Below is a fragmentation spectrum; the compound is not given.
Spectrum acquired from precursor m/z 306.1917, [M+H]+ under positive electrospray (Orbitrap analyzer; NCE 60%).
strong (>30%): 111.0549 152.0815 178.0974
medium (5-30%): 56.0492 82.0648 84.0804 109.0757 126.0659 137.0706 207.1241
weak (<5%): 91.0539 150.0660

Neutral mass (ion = [M+H]+): 306.1917 - 1.0073 = 305.1844 Da.
At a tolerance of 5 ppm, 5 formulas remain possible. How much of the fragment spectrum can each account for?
C10H24ClN9 +0.3 ppm, 40%
C15H31NOS2 -0.9 ppm, 8%
C10H23F4N5O +1.8 ppm, 0%
C14H27NO6 +1.9 ppm, 8%
C15H23N5O2 -2.5 ppm, 100%
C10H24ClN9 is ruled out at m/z 111.0549, a fragment that C15H23N5O2 explains as C5H7N2O+.
C15H23N5O2 explains the most fragment signal, so it is taken as the formula (-2.5 ppm, 7 rings plus double bonds).
Explaining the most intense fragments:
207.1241 C10H15N4O+, loss of C5H9NO
178.0974 C9H12N3O+, loss of C6H12N2O
152.0815 C7H10N3O+, loss of C8H14N2O
137.0706 C7H9N2O+, loss of C8H15N3O
111.0549 C5H7N2O+, loss of C10H17N3O
109.0757 C6H9N2+, loss of C9H15N3O2
82.0648 C5H8N+, loss of C10H16N4O2
Spectrum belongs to 2-[4-(6-methoxypyrimidin-4-yl)piperazin-1-yl]-1-(pyrrolidin-1-yl)ethan-1-one (C15H23N5O2); structure given as COc1cc(N2CCN(CC(=O)N3CCCC3)CC2)ncn1.
